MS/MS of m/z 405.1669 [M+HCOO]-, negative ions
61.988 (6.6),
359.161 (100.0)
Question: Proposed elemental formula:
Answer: C19H24N2O5
Question: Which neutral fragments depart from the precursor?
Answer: CH2O2 (formic acid from the adduct) to 359.161
Question: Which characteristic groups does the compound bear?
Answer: carboxylic acid; amide; benzene ring; piperidine
Question: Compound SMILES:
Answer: C1COCC(C(=O)Nc2ccc(C(=O)N3CCC(C(=O)O)CC3)cc2)C1
Question: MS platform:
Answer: Orbitrap ID-X
Question: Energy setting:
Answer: NCE 20
